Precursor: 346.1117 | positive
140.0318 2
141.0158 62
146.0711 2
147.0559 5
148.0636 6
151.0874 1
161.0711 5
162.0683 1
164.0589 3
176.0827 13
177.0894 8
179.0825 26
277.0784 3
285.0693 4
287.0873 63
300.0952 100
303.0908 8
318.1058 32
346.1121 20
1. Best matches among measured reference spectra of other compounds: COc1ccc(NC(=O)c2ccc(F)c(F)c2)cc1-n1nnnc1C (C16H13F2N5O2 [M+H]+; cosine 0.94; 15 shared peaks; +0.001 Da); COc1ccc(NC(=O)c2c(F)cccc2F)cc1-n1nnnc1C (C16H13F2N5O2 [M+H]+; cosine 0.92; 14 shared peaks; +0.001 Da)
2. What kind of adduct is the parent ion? [M+H]+
3. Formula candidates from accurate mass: C13H22F3NO2S2 (+0.1 ppm), C8H15ClF3N9O (+1.2 ppm), C16H13F2N5O2 (+2.0 ppm), C10H24ClN5O2S2 (-4.6 ppm), C11H24NO7PS (+9.6 ppm); 76 CHNOPSFCl formulas within 10 ppm
4. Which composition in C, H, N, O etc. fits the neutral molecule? C16H13F2N5O2
5. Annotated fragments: 141.0158 C7H3F2O+
6. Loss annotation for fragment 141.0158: C9H11N5O
7. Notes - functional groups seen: amide; methoxy; benzene ring; aryl fluoride
8. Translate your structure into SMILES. COc1ccc(NC(=O)c2ccc(F)cc2F)cc1-n1nnnc1C
9. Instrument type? Bruker timsTOF Pro 2
10. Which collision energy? 20 eV
11. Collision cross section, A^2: 183.9
